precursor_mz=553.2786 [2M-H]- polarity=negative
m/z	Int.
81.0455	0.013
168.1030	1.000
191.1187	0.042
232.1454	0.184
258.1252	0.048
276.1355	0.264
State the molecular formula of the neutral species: C14H19N3O3. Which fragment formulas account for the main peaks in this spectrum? 276.1355 C14H18N3O3-; 232.1454 C13H18N3O-; 168.1030 C9H14NO2-. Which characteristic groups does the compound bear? carboxylic acid; amide; pyrrolidine; pyrazole. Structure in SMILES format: Cc1[nH]ncc1C(=O)N1C(C(=O)O)CC2CCCCC21. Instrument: Bruker timsTOF Pro 2. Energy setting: 60 eV. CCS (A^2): 284.3.
